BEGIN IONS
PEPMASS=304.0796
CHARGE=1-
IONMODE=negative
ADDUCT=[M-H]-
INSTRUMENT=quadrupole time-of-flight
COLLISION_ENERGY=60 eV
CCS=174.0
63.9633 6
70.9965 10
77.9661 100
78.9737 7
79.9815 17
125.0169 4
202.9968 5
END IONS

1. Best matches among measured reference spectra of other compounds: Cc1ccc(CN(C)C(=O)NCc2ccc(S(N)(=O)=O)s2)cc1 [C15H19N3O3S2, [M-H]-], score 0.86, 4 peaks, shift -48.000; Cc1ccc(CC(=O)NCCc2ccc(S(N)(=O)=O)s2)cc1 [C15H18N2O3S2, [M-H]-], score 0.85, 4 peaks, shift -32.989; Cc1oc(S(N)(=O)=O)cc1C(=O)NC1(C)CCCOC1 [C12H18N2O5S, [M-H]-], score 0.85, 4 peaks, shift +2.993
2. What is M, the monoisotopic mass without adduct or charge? 305.0868
3. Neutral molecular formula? C11H19N3O3S2
4. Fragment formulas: 202.9968 C6H7N2O2S2-; 79.9815 H2NO2S-; 78.9737 HNO2S-; 77.9661 NO2S-; 63.9633 O2S-
5. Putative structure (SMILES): Cc1nc(N(CCCCO)C2CC2)sc1S(N)(=O)=O
6. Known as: 2-[cyclopropyl(4-hydroxybutyl)amino]-4-methyl-1,3-thiazole-5-sulfonamide
